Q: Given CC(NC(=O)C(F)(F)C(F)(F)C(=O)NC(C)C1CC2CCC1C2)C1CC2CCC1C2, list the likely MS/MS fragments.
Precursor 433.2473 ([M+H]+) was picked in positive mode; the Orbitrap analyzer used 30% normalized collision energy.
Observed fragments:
• 123.117 — 100.0 [C9H15+],
• 81.070 — 55.9 [C6H9+],
• 311.137 — 29.5 [C13H19F4N2O2+],
• 189.028 — 18.2 [C4H5F4N2O2+],
• 67.054 — 9.1 [C5H7+],
• 433.247 — 5.8 [C22H33F4N2O2+]
